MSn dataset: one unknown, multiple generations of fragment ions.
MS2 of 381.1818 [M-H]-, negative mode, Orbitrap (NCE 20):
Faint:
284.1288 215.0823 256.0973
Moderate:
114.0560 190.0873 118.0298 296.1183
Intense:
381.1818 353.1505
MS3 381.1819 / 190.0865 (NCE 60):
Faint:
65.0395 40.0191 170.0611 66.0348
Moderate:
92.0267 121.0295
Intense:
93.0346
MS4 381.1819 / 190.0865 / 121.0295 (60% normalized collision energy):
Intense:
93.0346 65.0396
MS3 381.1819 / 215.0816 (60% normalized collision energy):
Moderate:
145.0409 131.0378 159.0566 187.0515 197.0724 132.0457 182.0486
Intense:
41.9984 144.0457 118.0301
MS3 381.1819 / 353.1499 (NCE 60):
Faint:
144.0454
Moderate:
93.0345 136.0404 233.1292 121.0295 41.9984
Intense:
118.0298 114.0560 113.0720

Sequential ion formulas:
C22H25N2O4-, minus C11H13NO2 gives C11H12NO2-, minus C4H7N gives C7H5O2-
C22H25N2O4-, minus C10H14O2 gives C12H11N2O2-
C22H25N2O4-, minus C2H4 gives C20H21N2O4-
formula	C22H26N2O4
smiles	CCOc1ccccc1C(=O)N1CCCC1C(=O)NCCc1ccc(O)cc1
